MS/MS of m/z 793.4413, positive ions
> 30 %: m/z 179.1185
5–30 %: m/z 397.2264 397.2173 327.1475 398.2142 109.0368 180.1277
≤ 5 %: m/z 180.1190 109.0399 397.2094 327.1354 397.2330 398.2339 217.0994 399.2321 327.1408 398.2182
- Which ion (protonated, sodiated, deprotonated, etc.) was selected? [2M+H]+
- Which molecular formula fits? C22H28N4O3
- Identify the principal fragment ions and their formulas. 179.1185 C10H15N2O+, 109.0399 C5H5N2O+
- Which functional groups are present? amide; carbamate; benzene ring; pyrazole
- Deduced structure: CCC(CC)n1nc(C(=O)N2CCc3c(cccc3N3CCOC3=O)C2)cc1C
- MS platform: Bruker timsTOF Pro 2
- Which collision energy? 60 eV
- Collision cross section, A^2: 275.8
